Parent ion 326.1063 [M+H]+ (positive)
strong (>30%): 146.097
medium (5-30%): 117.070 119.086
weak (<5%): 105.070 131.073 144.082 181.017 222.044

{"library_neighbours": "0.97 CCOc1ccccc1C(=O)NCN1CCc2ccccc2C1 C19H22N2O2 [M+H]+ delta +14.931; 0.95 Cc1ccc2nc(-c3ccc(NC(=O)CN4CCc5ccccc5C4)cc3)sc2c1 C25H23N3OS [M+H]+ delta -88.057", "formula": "C18H16ClN3O", "smiles": "[nH]1c(CN2CCc3ccccc3C2)nc2cc(Cl)ccc2c1=O", "instrument": "Bruker timsTOF Pro 2", "collision_energy": "40 eV", "ccs": "177.1"}
